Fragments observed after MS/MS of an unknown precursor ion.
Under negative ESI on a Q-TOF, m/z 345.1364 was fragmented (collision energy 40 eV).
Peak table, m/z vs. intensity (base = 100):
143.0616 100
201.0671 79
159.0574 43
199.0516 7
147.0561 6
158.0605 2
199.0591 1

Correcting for [M-H]-, the parent compound comes out at 345.1364 + 1.0073 = 346.1437 Da.
Elemental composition C20H18N4O2 (+2.0 ppm, RDBE 14), picked from 73 formulas within 10 ppm.
Working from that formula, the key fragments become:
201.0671 C11H9N2O2-, loss of C9H8N2
199.0516 C11H7N2O2-, loss of C9H10N2
159.0574 C9H7N2O-, loss of C11H10N2O
147.0561 C8H7N2O-, loss of C12H10N2O
143.0616 C9H7N2-, loss of C11H10N2O2
So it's Cc1[nH]c(=O)c(C#N)c(C)c1CCC(=O)Nc1cccc2cccnc12, which fits C20H18N4O2.
